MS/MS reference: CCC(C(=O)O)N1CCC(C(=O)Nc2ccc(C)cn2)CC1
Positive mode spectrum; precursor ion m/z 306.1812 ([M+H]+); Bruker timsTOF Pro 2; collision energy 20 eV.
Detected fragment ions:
30-100%: 198.113 306.181 | 5-30%: 109.076 260.177 220.144 170.120 | 0-5%: 112.074 152.107
CCS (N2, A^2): 177.5
